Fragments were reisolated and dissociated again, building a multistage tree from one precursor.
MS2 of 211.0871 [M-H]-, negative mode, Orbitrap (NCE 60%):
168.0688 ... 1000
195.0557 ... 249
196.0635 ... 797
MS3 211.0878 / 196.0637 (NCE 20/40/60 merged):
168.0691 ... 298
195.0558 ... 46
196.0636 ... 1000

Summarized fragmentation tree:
C13H11N2O-, minus CH3 gives C12H8N2O-
1. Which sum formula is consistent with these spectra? C13H12N2O
2. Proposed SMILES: COc1ccc2c(c1)[nH]c1c(C)nccc12
3. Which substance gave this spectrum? Harmine
4. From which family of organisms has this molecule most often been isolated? Nitrariaceae
